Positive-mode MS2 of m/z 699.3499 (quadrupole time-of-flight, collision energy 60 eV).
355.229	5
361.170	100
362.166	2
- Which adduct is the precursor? [2M+Na]+
- What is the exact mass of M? 338.1806
- Which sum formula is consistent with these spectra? C18H24F2N2O2
